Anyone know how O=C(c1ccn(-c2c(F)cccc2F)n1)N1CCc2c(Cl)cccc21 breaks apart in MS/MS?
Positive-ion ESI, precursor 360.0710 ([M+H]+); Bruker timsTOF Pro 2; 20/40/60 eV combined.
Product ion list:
113.020	67	C6H3F2+
139.023	86
152.031	82
179.042	130	C9H5F2N2+
207.037	999
360.072	94	C18H13ClF2N3O+
